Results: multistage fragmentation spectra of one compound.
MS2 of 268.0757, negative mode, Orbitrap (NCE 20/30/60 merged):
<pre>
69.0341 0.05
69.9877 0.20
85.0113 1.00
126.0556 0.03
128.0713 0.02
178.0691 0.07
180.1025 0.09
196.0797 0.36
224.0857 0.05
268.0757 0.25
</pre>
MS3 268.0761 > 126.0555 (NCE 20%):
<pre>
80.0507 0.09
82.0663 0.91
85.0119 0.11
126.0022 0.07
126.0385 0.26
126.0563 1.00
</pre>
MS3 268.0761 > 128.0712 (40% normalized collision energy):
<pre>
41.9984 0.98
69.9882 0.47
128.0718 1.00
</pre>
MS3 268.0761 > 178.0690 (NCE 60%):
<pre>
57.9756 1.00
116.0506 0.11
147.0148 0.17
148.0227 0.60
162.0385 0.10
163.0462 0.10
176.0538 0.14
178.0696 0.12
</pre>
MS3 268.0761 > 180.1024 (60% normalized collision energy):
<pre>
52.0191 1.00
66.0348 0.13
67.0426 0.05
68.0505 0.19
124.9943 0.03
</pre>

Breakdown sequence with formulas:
C11H14N3O3S- -(C5H6N2OS)-> C6H8NO2-
C11H14N3O3S- -(C5H4N2OS)-> C6H10NO2-
ADDUCT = [M-H]-
FORMULA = C11H15N3O3S
SMILES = CCc1nnsc1C(=O)N1CCCC(C(=O)O)C1
